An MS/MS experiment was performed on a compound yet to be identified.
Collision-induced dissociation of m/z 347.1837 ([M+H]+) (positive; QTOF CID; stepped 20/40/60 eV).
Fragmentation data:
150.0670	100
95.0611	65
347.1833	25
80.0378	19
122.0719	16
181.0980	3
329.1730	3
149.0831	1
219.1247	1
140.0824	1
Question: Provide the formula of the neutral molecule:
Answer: C16H22N6O3
Question: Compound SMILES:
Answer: CCn1cc(OC2COCC2NC(=O)c2cnc(N(C)C)cn2)cn1
